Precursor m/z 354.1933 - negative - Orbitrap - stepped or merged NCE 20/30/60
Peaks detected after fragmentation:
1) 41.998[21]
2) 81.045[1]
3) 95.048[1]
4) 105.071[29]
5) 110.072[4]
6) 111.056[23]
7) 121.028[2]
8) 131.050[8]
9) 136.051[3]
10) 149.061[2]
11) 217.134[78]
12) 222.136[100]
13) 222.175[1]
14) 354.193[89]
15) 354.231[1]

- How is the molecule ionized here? [M-H]-
- Provide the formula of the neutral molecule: C19H25N5O2
- Peak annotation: 222.136 C10H16N5O-, 217.134 C13H17N2O-, 105.071 C8H9-
- Assign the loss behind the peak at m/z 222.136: C9H8O
- Annotated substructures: amide, urea, benzene ring, piperazine, pyrazole
- Connectivity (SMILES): Cc1ccc(CC(=O)N2CCN(C(=O)Nc3cc(C)nn3C)CC2)cc1
